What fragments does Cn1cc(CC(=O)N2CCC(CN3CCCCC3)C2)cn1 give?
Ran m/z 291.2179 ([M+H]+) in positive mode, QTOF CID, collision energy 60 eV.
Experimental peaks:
95.061 (100%),
98.097 (72%),
84.081 (15%),
70.065 (7%),
123.055 (3%),
86.096 (3%),
68.049 (3%),
96.081 (2%)
CCS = 163.7
